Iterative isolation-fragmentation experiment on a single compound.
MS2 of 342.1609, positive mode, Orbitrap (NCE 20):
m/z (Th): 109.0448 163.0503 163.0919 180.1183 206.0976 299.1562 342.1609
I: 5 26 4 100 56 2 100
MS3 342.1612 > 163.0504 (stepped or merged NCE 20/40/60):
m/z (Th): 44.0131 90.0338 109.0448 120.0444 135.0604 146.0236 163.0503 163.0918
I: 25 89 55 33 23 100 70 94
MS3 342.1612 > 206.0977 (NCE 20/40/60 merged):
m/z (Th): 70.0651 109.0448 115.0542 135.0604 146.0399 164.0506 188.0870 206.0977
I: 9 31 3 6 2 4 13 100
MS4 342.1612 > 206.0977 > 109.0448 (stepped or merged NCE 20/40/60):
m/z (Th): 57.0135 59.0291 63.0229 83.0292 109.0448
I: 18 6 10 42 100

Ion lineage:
C19H21FN3O2+ -(C11H14FN)-> C8H7N2O2+
C19H21FN3O2+ -(C7H8N2O)-> C12H13FNO+ -(C5H7NO)-> C7H6F+
{"adduct": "[M+H]+", "formula": "C19H20FN3O2", "smiles": "NC(=O)c1ccc(NC(=O)N2CCCC2Cc2ccc(F)cc2)cc1"}
